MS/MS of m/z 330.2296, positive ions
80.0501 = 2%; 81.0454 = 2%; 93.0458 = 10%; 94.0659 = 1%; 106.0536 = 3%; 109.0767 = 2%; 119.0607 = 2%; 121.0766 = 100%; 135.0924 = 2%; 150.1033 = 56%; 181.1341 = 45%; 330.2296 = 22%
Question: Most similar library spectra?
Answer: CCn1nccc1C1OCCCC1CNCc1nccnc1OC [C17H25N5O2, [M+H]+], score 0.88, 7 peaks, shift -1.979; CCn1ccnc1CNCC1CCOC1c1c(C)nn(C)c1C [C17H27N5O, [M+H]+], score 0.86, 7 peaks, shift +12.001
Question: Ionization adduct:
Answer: [M+H]+
Question: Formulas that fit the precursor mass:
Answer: C10H29ClFN9 (+1.4 ppm), C18H27N5O (+2.3 ppm), C17H31NO5 (+6.4 ppm); 10 CHNOPSFCl formulas within 10 ppm
Question: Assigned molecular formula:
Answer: C18H27N5O
Question: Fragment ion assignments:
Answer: 181.1341 C10H17N2O+, 150.1033 C8H12N3+, 121.0766 C7H9N2+
Question: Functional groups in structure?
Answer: secondary amine, pyrazole
Question: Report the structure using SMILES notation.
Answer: CCn1nccc1C1OCCCC1CNC(C)c1nccnc1C
Question: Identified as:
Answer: {[(2R,3S)-2-(1-ethyl-1H-pyrazol-5-yl)oxan-3-yl]methyl}[1-(3-methylpyrazin-2-yl)ethyl]amine
Question: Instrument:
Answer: Bruker timsTOF Pro 2
Question: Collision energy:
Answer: stepped 20/40/60 eV
Question: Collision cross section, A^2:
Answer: 178.4
